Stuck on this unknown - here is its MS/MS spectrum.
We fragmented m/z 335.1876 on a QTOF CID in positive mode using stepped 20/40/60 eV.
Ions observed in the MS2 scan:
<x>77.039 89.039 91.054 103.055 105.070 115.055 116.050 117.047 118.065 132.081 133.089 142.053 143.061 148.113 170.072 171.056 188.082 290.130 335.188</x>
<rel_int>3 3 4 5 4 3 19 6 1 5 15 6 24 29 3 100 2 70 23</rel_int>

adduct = [M+H]+
formula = C20H22N4O
smiles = CN(C)CC(NC(=O)c1ccc(-n2cccn2)cc1)c1ccccc1
